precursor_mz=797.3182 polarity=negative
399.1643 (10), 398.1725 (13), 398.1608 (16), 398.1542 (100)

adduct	[2M-H]-
neutral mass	399.1617
formula	C21H25N3O3S
fragments	398.1542 C21H24N3O3S-
instrument	Bruker timsTOF Pro 2
collision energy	20 eV
ccs	276.1
